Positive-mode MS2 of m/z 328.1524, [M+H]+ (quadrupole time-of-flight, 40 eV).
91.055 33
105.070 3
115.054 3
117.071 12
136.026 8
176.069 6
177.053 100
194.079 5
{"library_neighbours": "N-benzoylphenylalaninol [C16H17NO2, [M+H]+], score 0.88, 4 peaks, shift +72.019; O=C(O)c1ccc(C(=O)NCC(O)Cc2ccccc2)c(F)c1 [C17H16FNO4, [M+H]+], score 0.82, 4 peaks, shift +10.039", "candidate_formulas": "C15H17N7O2 (+2.3 ppm), C7H18F5N7O2 (+2.8 ppm), C15H19F6N (+9.0 ppm), C16H22FNO5 (-9.4 ppm), C12H18F5N5 (-9.5 ppm); 43 CHNOPSFCl formulas within 10 ppm", "formula": "C15H17N7O2", "smiles": "Cc1nc(C(=O)NC(CO)Cc2ccccc2)nn1-c1nnc[nH]1"}
